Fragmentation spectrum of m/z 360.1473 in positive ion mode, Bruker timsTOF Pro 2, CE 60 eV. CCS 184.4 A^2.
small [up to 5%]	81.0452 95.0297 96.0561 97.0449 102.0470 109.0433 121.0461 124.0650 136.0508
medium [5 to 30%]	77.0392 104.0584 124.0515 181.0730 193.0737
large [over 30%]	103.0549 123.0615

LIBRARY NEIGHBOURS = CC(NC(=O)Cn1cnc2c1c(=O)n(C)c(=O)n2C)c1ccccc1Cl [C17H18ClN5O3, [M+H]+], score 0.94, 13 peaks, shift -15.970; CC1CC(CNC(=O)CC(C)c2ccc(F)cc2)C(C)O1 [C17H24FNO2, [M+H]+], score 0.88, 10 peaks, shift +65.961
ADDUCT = [M+H]+
CANDIDATE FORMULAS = C17H18FN5O3 (+1.8 ppm), C17H21N5O2S (-4.4 ppm), C20H17N5O2 (+5.0 ppm), C12H27ClFN5S2 (+5.5 ppm), C14H28ClFNO4P (-7.9 ppm); 67 CHNOPSFCl formulas within 10 ppm
FORMULA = C17H18FN5O3
DIAGNOSTIC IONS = 109.0433 = fluorobenzyl
SMILES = N(C(=O)Cn1cnc2c1c(=O)n(C)c(=O)n2C)C(C)c1ccc(F)cc1
